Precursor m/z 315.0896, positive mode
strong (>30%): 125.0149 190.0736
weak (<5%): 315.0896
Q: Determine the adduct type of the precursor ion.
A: [M+H]+
Q: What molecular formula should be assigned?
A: C17H15ClN2O2
Q: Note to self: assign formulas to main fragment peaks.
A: 190.0736 C10H10N2O2+; 125.0149 C7H6Cl+
Q: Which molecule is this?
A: 2-[(3-chlorobenzyl)oxy]-6-methoxy-8-quinolinylamine
Q: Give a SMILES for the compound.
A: c1(OCc2cccc(Cl)c2)ccc2cc(OC)cc(N)c2n1
Q: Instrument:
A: Orbitrap ID-X
Q: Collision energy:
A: NCE 30%
